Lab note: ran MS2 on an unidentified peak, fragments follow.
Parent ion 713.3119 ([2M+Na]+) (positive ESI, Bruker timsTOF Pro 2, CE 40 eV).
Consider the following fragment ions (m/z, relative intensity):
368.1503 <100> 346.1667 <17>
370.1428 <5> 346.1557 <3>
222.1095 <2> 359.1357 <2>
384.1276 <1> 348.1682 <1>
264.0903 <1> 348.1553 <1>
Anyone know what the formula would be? C16H27NO5S
What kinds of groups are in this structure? carboxylic acid; amide; sulfone; pyrrolidine
Can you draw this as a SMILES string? CC(C)C(C(=O)N1CCC(C(=O)O)C1)S(=O)(=O)C1CCCCC1
